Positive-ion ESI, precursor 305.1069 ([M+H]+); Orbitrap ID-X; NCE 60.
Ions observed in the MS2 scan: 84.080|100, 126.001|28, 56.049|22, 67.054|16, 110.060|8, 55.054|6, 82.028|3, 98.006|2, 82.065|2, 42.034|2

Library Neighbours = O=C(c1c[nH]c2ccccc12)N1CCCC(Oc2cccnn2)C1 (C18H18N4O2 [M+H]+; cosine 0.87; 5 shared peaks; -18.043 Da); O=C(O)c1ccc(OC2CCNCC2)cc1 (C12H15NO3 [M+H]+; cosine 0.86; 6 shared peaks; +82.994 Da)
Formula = C14H16N4O2S
Precursor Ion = C14H17N4O2S+
Rdbe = 9
Smiles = O=C(Nc1cccs1)N1CCCC(Oc2cccnn2)C1
